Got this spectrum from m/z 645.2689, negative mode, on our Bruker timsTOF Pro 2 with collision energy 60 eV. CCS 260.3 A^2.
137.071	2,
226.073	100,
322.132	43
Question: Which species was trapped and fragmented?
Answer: [2M-H]-
Question: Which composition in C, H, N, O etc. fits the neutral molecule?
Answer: C17H17N5O2
Question: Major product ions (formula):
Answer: 322.132 C17H16N5O2-, 226.073 C11H8N5O-
Question: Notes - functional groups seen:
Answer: alcohol, benzene ring, pyrazole, pyrimidine
Question: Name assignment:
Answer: 6-{[(1S,4R)-4-(hydroxymethyl)cyclopent-2-en-1-yl]amino}-1-phenyl-1H,4H,5H-pyrazolo[3,4-d]pyrimidin-4-one
Question: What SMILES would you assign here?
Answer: O=c1[nH]c(NC2C=CC(CO)C2)nc2c1cnn2-c1ccccc1
